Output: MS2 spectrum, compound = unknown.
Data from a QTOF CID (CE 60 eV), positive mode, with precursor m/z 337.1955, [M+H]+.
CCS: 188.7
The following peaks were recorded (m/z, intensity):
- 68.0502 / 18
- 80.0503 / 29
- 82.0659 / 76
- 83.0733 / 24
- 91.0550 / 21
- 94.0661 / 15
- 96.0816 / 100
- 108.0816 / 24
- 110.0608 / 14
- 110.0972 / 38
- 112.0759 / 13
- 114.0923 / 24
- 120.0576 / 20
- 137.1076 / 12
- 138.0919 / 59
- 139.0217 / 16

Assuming [M+H]+, subtracting the adduct gives 337.1955 - 1.0073 = 336.1882 Da for the neutral.
Got 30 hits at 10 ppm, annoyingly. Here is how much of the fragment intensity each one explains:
C13H23F3N6O -1.0 ppm, 97%
C18H28N2O2S +3.2 ppm, 100%
C11H25FN8OS +7.8 ppm, 100%
C15H24N6O3 -8.2 ppm, 97%
Candidate C18H28N2O2S preferred (+3.2 ppm, RDBE 6); candidates such as C11H25FN8OS achieve the same coverage only with more heteroatom kinds.
Assign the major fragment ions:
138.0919 C8H12NO+, loss of C10H17NOS
110.0972 C7H12N+, loss of C11H17NO2S
96.0816 C6H10N+, loss of C12H19NO2S
82.0659 C5H8N+, loss of C13H21NO2S
80.0503 C5H6N+, loss of C13H23NO2S
Fragmentation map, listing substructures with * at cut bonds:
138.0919 *CCN1CCC(C(*)=O)CC1
110.0972 *CCN1CCC(*)CC1
96.0816 *CN1CCC(*)CC1
82.0659 *C1CCN(*)CC1
Match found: C18H28N2O2S / CSc1ccc(OCCN2CCC(C(=O)NC(C)C)CC2)cc1
